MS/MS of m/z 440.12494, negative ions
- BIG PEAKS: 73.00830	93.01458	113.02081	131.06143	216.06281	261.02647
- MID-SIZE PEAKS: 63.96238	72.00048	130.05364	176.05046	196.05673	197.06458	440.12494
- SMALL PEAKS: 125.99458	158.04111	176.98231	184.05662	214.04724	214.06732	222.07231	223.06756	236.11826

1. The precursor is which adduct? [M-H]-
2. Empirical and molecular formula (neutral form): C23H21F2N3O2S
3. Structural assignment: CCn1c(CCc2ccccc2NS(=O)(=O)c2cc(F)ccc2F)nc2ccccc21
4. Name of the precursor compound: N-{2-[2-(1-ETHYL-1H-1,3-BENZODIAZOL-2-YL)ETHYL]PHENYL}-2,5-DIFLUOROBENZENE-1-SULFONAMIDE
5. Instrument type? Orbitrap ID-X, MSn scans merged into one pseudo-MS2
6. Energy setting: NCE 20/40/60 merged
